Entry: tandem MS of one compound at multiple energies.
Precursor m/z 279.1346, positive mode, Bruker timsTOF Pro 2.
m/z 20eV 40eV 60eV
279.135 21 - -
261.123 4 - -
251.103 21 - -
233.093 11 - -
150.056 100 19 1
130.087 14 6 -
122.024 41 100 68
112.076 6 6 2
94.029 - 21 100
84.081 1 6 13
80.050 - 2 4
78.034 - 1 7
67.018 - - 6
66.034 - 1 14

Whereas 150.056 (C8H8NO2+) is the most intense fragment under gentle conditions, 94.029 (C5H4NO+) prevails under harsh ones.
- What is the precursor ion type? [M+H]+
- Which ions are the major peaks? 251.103 C12H15N2O4+, 233.093 C12H13N2O3+, 150.056 C8H8NO2+, 130.087 C6H12NO2+, 122.024 C6H4NO2+, 94.029 C5H4NO+, 84.081 C5H10N+, 66.034 C4H4N+
- Give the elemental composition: C14H18N2O4
- Proposed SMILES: CCOc1ncccc1C(=O)N1CCCC(C(=O)O)C1
